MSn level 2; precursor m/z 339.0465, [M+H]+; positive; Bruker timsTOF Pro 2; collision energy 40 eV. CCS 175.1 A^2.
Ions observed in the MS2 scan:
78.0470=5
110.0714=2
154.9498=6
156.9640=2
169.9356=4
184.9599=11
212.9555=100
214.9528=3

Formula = C13H15BrN4O2
Smiles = CCn1cnnc1CNC(=O)c1ccc(OC)c(Br)c1
